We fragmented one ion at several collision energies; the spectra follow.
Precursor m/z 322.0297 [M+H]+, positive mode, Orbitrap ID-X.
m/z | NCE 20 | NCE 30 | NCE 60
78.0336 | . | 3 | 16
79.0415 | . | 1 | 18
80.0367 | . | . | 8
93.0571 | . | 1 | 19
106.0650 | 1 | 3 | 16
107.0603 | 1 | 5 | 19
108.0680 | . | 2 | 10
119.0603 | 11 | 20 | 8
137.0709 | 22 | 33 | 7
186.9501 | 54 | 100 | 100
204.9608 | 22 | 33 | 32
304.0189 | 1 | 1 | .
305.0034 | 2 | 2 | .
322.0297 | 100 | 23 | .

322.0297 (C12H13BrN5O+) rules the low-energy spectrum, and 186.9501 (C5H4BrN2O+) rules the high-energy one.
What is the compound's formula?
C12H12BrN5O
What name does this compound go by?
4-bromo-1-methyl-N'-[1-(4-pyridinyl)ethylidene]-1H-pyrazole-3-carbohydrazide
Candidate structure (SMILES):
N(N=C(C)c1ccncc1)C(=O)c1nn(C)cc1Br
